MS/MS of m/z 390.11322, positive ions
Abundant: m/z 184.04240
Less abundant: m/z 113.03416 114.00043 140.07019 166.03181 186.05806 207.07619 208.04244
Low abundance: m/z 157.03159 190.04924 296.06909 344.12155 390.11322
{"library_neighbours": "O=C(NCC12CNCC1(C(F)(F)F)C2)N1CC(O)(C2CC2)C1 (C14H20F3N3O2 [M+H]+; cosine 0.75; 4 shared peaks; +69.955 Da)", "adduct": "[M+H]+", "formula": "C18H19N3O5S", "fragments": "208.04244 C10H10NO2S+; 207.07619 C10H11N2O3+; 186.05806 C8H12NO2S+; 184.04240 C8H10NO2S+; 166.03181 C8H8NOS+; 140.07019 C7H10NO2+; 114.00043 C4H4NOS+; 113.03416 C4H5N2O2+", "class": "Beta lactams", "smiles": "CC=CC1=C(C(=O)O)N2C(=O)C(NC(=O)C(N)c3ccc(O)cc3)C2SC1", "name": "Cefprozil", "instrument": "Orbitrap ID-X", "collision_energy": "NCE 15%"}
